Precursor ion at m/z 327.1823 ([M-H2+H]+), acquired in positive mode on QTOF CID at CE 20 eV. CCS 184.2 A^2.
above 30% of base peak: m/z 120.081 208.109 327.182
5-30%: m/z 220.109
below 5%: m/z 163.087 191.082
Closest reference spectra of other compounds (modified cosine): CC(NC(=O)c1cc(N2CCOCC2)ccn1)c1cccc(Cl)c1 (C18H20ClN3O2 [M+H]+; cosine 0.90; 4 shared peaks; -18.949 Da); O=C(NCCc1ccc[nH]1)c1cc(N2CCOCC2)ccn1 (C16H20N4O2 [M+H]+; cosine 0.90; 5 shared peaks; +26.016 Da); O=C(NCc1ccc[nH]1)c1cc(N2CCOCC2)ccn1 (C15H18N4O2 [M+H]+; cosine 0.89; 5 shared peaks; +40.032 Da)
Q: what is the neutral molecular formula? C18H24N4O2
Identify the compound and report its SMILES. Cc1nn(C)c(C)c1C1OCCC1C(=O)N(C)Cc1ccncc1
